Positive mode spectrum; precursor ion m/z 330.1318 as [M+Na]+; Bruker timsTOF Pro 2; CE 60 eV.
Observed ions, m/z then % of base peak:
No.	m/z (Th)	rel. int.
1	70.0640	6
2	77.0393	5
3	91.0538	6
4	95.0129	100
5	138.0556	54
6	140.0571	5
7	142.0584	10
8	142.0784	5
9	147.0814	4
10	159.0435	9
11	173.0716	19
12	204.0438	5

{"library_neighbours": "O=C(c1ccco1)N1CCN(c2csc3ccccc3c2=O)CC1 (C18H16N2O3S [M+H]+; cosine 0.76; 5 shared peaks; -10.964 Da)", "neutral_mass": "307.1420", "candidate_formulas": "C16H21NO5 (+2.0 ppm), C17H17N5O (-2.4 ppm), C9H19ClFN9 (-3.3 ppm), C11H21F4NO4 (+6.2 ppm); 24 CHNOPSFCl formulas within 10 ppm", "formula": "C16H21NO5", "precursor_ion": "C16H21NNaO5+", "diagnostic_ions": "77.0393 = phenyl", "smiles": "COC(=O)C(C)(COc1ccccc1)NC(=O)C1CCOC1"}
